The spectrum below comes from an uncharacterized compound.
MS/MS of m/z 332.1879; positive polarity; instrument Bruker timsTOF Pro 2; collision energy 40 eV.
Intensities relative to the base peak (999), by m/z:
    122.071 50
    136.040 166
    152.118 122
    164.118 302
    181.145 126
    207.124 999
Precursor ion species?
[M+H]+
Neutral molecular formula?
C17H22FN5O
Structure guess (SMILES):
O=C(NCCc1nnc2n1CCCCC2)NCc1ccc(F)cc1
So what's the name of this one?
1-[(4-fluorophenyl)methyl]-3-(2-{5H,6H,7H,8H,9H-[1,2,4]triazolo[4,3-a]azepin-3-yl}ethyl)urea
